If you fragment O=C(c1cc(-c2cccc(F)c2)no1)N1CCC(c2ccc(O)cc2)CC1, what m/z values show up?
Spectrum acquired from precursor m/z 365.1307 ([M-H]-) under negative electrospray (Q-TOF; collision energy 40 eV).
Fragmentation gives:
m/z 119.050,999[C8H7O-] 133.067,41 145.065,423[C10H9O-] 145.069,85 162.035,219 176.108,67[C11H14NO-] 177.048,78[C9H6FN2O-] 270.102,99[C15H14N2O3-].
CCS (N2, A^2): 189.0
